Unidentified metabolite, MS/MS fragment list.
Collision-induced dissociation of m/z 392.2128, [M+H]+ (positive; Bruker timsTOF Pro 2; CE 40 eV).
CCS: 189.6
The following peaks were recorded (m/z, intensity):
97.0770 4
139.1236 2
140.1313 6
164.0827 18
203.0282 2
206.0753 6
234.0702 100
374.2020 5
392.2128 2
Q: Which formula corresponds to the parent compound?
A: C19H29N5O2S
Q: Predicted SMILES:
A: N1(CC(C)(C)O)CCN(Cc2csc(-c3c(C)c(C)nn(C)c3=O)n2)CC1
